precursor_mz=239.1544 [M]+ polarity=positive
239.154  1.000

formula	C16H19N2+
instrument	Orbitrap ID-X
collision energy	NCE 20
